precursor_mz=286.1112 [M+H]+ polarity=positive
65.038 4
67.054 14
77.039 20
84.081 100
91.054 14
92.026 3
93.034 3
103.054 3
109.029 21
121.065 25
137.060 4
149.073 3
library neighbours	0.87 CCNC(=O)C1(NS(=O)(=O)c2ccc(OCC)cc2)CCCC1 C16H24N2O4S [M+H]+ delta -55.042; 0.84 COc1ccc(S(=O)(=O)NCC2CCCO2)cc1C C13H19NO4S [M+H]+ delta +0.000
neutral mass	285.1035
formula	C13H19NO4S
rdbe	5
groups	sulfonamide; benzene ring
smiles	CCOc1ccc(S(=O)(=O)NCC2CCCO2)cc1
instrument	Bruker timsTOF Pro 2
collision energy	40 eV
ccs	168.1
